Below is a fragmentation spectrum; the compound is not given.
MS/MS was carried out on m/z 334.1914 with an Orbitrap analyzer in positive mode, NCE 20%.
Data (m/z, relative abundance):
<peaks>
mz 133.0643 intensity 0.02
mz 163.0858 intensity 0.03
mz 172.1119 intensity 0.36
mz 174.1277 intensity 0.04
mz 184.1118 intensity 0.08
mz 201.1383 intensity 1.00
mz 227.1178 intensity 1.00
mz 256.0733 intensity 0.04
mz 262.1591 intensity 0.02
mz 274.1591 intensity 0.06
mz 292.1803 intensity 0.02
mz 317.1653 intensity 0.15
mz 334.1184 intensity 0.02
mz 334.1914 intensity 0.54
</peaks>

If [M+H]+ is correct, the neutral compound is 334.1914 - 1.0073 = 333.1841 Da.
There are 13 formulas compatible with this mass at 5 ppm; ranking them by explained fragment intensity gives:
C21H23N3O 0.0 ppm, 99%
C11H21F2N9O +1.2 ppm, 99%
C8H22F3N9O2 -2.2 ppm, 99%
C18H24FN3O2 -3.4 ppm, 98%
C9H26F2N7O2P -3.7 ppm, 96%
Result: C21H23N3O (0.0 ppm, RDBE 12). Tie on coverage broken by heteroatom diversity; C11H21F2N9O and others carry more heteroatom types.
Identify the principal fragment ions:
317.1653 C21H21N2O+, loss of ammonia (H3N)
227.1178 C14H15N2O+, loss of C7H9N
201.1383 C13H17N2+, loss of C8H7NO
184.1118 C13H14N+, loss of C8H10N2O
172.1119 C12H14N+, loss of C9H10N2O
Final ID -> CCn1cc2c3c(cccc31)CN(C(=O)NCc1ccccc1)CC2 | C21H23N3O
